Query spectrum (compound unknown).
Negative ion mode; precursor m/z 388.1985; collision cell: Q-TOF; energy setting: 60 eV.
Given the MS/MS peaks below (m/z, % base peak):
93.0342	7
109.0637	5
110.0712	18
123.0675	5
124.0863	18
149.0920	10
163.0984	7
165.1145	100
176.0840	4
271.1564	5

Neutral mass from [M+HCOO]-: 388.1985 - 44.9982 = 343.2003 Da.
Got 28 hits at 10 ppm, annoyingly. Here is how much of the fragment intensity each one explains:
C13H26ClN9 +1.0 ppm, 100%
C18H25N5O2 -1.5 ppm, 100%
C16H30N3O3P -6.4 ppm, 100%
C17H30ClN3O2 -6.9 ppm, 100%
Peak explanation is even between C18H25N5O2 and C13H26ClN9. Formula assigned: C18H25N5O2 (-1.5 ppm, RDBE 9).
Assign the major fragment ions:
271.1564 C15H19N4O-, loss of C4H7NO3
165.1145 C8H13N4-, loss of C11H13NO4
163.0984 C8H11N4-, loss of C11H15NO4
124.0863 C6H10N3-, loss of C13H16N2O4
110.0712 C5H8N3-, loss of C14H18N2O4
93.0342 C6H5O-, loss of C13H21N5O3
Note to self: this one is CCc1nc2n(n1)CC(NCc1ccccc1OCC(=O)NC)CC2, C18H25N5O2.
